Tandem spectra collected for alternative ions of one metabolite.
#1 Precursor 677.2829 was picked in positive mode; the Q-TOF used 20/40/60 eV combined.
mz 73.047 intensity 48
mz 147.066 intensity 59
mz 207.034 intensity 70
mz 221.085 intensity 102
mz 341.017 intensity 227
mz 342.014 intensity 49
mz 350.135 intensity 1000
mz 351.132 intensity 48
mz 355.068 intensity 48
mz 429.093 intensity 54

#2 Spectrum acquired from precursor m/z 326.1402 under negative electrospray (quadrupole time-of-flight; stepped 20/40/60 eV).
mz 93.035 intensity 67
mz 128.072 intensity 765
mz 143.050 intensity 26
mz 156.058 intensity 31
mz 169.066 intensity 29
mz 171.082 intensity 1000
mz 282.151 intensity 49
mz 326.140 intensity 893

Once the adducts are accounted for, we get 327.1468 from 677.2829 as [2M+Na]+, 327.1475 from 326.1402 as [M-H]-.
What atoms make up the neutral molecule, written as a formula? C19H21NO4. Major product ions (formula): from the [M-H]- precursor, 282.151 C18H20NO2-, 171.082 C12H11O-, 156.058 C11H8O-, 128.072 C6H10NO2-, 93.035 C6H5O-. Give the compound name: 3-methyl-1-[3-(5-phenylfuran-2-yl)propanoyl]pyrrolidine-3-carboxylic acid. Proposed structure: CC1(C(=O)O)CCN(C(=O)CCc2ccc(-c3ccccc3)o2)C1.
